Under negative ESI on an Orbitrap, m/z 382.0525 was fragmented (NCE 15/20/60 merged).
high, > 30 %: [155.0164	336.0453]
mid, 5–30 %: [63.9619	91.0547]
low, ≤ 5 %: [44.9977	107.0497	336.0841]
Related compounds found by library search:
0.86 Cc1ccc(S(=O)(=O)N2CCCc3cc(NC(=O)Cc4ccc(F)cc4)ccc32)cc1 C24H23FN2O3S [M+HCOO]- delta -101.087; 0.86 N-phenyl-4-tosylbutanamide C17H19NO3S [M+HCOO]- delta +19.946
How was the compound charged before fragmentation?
[M+HCOO]-
Formula:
C16H16ClNO3S
Loss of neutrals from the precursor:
CH2O2 (formic acid from the adduct) to 336.0453
What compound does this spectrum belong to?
N-(4-chlorophenyl)-3-[(4-methylphenyl)sulfonyl]propanamide
Output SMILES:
Cc1ccc(S(=O)(=O)CCC(=O)Nc2ccc(Cl)cc2)cc1
